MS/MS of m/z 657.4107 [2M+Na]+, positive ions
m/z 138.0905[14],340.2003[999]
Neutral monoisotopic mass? 317.2103
Which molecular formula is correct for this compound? C18H27N3O2
Peak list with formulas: 340.2003 C18H27N3NaO2+
Annotated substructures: alcohol; tertiary amine; urea; benzene ring; pyrrolidine
Propose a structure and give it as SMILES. CN1CCC(NC(=O)NC2CCCCC2O)C1c1ccccc1
Instrument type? Bruker timsTOF Pro 2
Energy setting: stepped 20/40/60 eV
CCS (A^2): 253.9
